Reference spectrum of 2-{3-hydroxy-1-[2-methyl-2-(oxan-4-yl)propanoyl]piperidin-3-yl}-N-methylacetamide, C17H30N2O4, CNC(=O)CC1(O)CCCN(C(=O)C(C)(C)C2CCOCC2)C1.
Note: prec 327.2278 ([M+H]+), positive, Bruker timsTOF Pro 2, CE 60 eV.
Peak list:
(77.039 0.023) (79.055 0.060) (80.050 0.052) (81.058 0.077) (81.070 0.096) (82.066 0.061) (83.050 0.057) (83.086 0.310) (96.081 1.000) (97.102 0.024) (109.102 0.233) (124.076 0.036) (127.112 0.089)
Ion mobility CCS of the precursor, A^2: 178.2
